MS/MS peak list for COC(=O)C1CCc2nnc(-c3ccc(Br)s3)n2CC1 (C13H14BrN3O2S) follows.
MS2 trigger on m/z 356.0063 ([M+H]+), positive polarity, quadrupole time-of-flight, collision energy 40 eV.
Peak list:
295.985;100 356.007;37 217.067;15 202.045;14 241.938;14 187.917;9 216.059;8 323.979;7 267.954;4 255.953;3 92.049;2 109.075;2 279.955;2
CCS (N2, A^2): 171.2
